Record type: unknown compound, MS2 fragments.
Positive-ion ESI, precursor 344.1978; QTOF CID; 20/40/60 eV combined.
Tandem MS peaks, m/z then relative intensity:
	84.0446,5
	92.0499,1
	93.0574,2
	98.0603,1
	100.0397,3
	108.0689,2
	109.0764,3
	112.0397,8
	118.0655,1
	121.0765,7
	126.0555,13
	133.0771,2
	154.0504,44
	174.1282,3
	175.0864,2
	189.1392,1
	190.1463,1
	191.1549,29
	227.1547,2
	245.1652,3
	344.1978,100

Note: [M+H]+ assumed; M = 344.1978 - 1.0073 = 343.1905 Da.
Mass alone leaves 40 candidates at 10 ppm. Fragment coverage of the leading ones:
C16H26FN3O4 -0.6 ppm, 93%
C19H25N3O3 +2.7 ppm, 97%
C17H27F2N3S +3.3 ppm, 71%
C16H29N3O3S -7.1 ppm, 93%
The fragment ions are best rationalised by C19H25N3O3 (delta +2.7 ppm, RDBE 9).
Explaining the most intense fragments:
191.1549 C12H19N2+, loss of C7H7NO3
154.0504 C7H8NO3+, loss of C12H18N2
126.0555 C6H8NO2+, loss of C13H18N2O
121.0765 C7H9N2+, loss of C12H17NO3
112.0397 C5H6NO2+, loss of C14H20N2O
Record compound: N-[3-(azepan-1-yl)phenyl]-3-(2,5-dioxopyrrolidin-1-yl)propanamide [C19H25N3O3] O=C(CCN1C(=O)CCC1=O)Nc1cccc(N2CCCCCC2)c1
